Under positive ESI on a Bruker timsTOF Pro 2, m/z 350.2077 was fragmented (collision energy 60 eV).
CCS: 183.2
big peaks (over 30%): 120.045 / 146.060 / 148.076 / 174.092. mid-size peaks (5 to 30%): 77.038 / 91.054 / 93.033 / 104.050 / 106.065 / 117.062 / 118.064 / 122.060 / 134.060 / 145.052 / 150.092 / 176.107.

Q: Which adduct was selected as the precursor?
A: [M+H]+
Q: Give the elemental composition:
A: C18H27N3O4
Q: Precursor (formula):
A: C18H28N3O4+
Q: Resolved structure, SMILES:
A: CCN1CC(CN(C)C(=O)NCC2COCCO2)Oc2ccccc21
